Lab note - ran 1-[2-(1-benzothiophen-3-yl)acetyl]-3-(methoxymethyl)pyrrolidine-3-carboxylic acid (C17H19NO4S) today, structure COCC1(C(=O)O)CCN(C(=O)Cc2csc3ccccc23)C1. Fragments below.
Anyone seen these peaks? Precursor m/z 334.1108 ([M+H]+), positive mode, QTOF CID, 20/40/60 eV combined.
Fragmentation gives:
- 147.027;100 [C9H7S+]
- 334.111;62 [C17H20NO4S+]
- 160.098;55 [C7H14NO3+]
- 110.061;31 [C6H8NO+]
- 142.087;10 [C7H12NO2+]
- 113.061;5 [C6H9O2+]
- 82.066;4 [C5H8N+]
- 83.050;4 [C5H7O+]
Collision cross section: 178.3
